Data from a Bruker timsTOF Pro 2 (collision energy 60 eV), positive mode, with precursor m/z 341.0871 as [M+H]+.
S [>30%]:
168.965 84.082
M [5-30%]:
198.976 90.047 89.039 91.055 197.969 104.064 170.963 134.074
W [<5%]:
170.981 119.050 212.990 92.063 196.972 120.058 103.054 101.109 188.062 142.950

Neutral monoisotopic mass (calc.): 340.0786. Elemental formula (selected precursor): C15H22BrN2O2+. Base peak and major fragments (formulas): 198.976 C8H8BrO+; 168.965 C7H6Br+; 90.047 C7H6+; 89.039 C7H5+; 84.082 C5H10N+. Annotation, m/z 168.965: C7H6Br+. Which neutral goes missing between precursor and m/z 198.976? C7H14N2O. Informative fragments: 91.055 = benzyl/tropylium. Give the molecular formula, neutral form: C15H21BrN2O2. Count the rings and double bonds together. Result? 6. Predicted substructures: amide; methoxy; primary amine; benzene ring; pyrrolidine; aryl bromide. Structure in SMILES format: COc1ccc(Br)cc1CCC(=O)N1CCCC1CN. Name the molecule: 1-[2-(aminomethyl)pyrrolidin-1-yl]-3-(5-bromo-2-methoxyphenyl)propan-1-one.
